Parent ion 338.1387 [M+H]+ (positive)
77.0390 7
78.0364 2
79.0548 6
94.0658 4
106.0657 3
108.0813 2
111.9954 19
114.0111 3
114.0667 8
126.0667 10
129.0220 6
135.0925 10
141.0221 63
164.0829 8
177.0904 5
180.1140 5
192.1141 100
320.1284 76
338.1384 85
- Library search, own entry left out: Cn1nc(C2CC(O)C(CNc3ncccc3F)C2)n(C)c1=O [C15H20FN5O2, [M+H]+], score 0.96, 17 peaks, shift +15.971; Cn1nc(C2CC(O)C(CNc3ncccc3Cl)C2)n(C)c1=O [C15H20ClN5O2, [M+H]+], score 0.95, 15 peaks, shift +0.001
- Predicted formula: C15H20ClN5O2
- Annotated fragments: 320.1284 C15H19ClN5O+, 141.0221 C6H6ClN2+, 135.0925 C8H11N2+, 126.0667 C5H8N3O+, 111.9954 C5H3ClN+
- Report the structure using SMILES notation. Cn1nc(C2CC(O)C(CNc3ccc(Cl)cn3)C2)n(C)c1=O
- Instrument: Bruker timsTOF Pro 2
- Which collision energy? stepped 20/40/60 eV
- Collision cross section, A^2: 186.1
